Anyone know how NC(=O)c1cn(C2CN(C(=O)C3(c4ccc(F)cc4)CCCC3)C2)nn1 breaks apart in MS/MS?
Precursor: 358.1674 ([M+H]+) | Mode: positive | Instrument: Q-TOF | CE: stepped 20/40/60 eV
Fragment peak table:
Dominant [30-100%]: [109.046; 163.093]
Intermediate [5-30%]: [168.089; 302.167]
Minor [0-5%]: [358.169]
